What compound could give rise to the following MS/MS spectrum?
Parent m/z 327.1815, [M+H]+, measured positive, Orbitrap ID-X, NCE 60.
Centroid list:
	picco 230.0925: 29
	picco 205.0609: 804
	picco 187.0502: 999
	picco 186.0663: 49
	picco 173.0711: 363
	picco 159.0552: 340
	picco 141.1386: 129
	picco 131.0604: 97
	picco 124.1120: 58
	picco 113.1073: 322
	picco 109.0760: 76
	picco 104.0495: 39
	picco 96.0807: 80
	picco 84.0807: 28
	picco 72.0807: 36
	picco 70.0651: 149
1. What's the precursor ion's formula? C18H23N4O2+
2. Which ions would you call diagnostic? 70.0651 = pyrrolinium (proline/pyrrolidine immonium)
3. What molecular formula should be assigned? C18H22N4O2
4. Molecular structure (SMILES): c12nc(C)ccc1c(=O)c(C(=O)N1CCC(N3CCCC3)C1)c[nH]2
